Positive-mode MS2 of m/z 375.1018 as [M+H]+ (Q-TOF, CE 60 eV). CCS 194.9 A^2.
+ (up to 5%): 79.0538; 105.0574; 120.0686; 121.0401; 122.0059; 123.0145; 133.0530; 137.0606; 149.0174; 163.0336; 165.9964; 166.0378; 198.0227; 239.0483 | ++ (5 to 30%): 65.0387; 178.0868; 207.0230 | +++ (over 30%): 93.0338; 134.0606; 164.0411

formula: C18H18N2O5S
smiles: COC(=O)c1sc2nc(C)nc(Oc3ccc(OCCO)cc3)c2c1C
